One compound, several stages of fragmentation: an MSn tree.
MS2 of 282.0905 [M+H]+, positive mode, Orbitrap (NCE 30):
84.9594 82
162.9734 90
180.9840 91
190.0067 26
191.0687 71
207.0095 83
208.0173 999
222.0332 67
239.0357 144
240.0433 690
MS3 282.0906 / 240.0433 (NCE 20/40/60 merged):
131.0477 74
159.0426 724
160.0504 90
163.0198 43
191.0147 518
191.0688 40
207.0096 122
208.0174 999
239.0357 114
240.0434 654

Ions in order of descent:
C12H16N3O3S+, minus C3H6 gives C9H10N3O3S+
FORMULA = C12H15N3O3S
CLASS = Benzimidazoles
NAME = Ricobendazole
SMILES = n1c(NC(=O)OC)[nH]c2cc([S+]([O-])CCC)ccc12
REPORTED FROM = Penicillium solitum
